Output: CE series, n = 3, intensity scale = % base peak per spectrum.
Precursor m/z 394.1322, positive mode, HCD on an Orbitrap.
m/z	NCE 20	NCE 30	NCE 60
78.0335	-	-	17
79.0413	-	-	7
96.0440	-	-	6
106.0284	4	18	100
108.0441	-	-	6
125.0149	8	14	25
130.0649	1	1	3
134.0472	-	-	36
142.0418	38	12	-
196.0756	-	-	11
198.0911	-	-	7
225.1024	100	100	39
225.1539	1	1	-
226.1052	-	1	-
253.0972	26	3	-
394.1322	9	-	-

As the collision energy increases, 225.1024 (C14H13N2O+) gives way to 106.0284 (C6H4NO+) as the dominant ion.
Ion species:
[M+H]+
Molecular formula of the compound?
C22H20ClN3O2
In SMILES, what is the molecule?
O=C(NC(Cc1ccccc1)C(=O)NCc1ccccc1Cl)c1cccnc1
